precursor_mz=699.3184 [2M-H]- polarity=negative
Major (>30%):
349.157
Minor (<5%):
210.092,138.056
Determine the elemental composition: C21H22N2O3. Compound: N-[3-(2,3-dihydro-1-benzofuran-5-yl)phenyl]-7-oxoazepane-2-carboxamide. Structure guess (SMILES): c1cc2c(cc1-c1cccc(NC(=O)C3CCCCC(=O)N3)c1)CCO2. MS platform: Bruker timsTOF Pro 2. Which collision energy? stepped 20/40/60 eV. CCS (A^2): 263.4.
